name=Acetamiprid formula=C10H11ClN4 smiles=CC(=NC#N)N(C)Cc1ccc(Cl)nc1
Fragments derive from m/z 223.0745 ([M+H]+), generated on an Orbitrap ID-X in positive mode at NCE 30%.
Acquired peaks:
strong (>30%): 126.010 [C6H5ClN+] 56.049 [C3H6N+]
medium (5-30%): 223.075 [C10H12ClN4+]
